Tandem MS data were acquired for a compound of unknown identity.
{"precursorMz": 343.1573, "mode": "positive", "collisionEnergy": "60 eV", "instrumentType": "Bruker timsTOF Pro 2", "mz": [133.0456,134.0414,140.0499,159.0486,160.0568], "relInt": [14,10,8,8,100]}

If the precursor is [M+H]+, then M = 343.1573 - 1.0073 = 342.1500 Da.
Of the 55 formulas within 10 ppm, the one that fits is C18H19FN4O2 (+2.4 ppm, RDBE 11).
Major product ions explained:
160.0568 C10H7FN+, loss of C8H13N3O2
159.0486 C10H6FN+, loss of C8H14N3O2
140.0499 C10H6N+, loss of C8H14FN3O2
Fragment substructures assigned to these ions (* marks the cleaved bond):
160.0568 *Cc1ccc(F)c2cccnc12
159.0486 *Cc1ccc(F)c2cccnc12
140.0499 *Cc1ccc(*)c2cccnc12
Compound: Cc1noc(C2CCC(CNCc3ccc(F)c4cccnc34)O2)n1; Formula: C18H19FN4O2
